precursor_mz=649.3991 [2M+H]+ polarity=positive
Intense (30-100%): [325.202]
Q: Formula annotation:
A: C19H24N4O
Q: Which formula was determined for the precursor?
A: C38H49N8O2+
Q: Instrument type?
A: Bruker timsTOF Pro 2
Q: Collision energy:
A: 20 eV
Q: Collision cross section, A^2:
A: 261.8
